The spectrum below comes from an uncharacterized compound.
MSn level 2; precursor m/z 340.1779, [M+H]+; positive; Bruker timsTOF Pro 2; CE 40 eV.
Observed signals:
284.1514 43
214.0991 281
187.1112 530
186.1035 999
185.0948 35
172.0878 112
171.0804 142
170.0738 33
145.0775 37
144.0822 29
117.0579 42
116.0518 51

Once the [M+H]+ adduct is accounted for, M = 340.1779 - 1.0073 = 339.1706 Da.
Accurate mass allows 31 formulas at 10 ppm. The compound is C18H21N5O2 (+3.2 ppm, 11 rings plus double bonds).
Interpreting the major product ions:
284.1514 C15H18N5O+, loss of C3H4O
214.0991 C12H12N3O+, loss of C6H10N2O
186.1035 C11H12N3+, loss of C7H10N2O2
172.0878 C10H10N3+, loss of C8H12N2O2
170.0738 C10H8N3+, loss of C8H14N2O2
Candidate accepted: Cc1cc(CN(C)C(=O)c2cc(C3CC3)nc3c2c(C)nn3C)no1, C18H21N5O2.
